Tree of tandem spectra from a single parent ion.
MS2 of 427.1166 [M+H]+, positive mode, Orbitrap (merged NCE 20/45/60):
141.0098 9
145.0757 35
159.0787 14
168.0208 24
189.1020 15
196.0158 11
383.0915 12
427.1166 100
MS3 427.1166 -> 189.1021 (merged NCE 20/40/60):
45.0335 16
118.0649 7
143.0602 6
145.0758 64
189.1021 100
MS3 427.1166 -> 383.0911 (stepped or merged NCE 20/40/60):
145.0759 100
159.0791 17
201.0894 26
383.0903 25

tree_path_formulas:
C21H20ClN4O4+ -(C2H4O)-> C19H16ClN4O3+
1. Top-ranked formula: C21H19ClN4O4
2. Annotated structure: O=C1COc2ccc(Cl)cc2N1Cc1nc(-c2ccc(N3CCOCC3)cc2)no1
3. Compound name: 6-CHLORO-4-({3-[4-(MORPHOLIN-4-YL)PHENYL]-1,2,4-OXADIAZOL-5-YL}METHYL)-3,4-DIHYDRO-2H-1,4-BENZOXAZIN-3-ONE
